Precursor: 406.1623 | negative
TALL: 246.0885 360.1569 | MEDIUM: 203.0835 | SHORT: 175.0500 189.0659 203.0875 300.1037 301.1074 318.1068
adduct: [M+HCOO]-
neutral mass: 361.1638
candidate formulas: C18H23N3O5 (+0.9 ppm), C12H29Cl2N5O3 (-1.8 ppm), C21H22F3NO (-3.5 ppm); 65 CHNOPSFCl formulas within 10 ppm
formula: C18H23N3O5
fragments: 360.1569 C18H22N3O5-; 246.0885 C12H12N3O3-; 203.0835 C11H11N2O2-
groups: ester, amide, benzene ring, pyrimidine
smiles: CCn1c(=O)c2ccccc2n(CC(=O)NCCC(=O)OC(C)C)c1=O
name: propan-2-yl 3-[2-(3-ethyl-2,4-dioxo-1,2,3,4-tetrahydroquinazolin-1-yl)acetamido]propanoate
instrument: Bruker timsTOF Pro 2
collision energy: 20 eV
ccs: 198.1
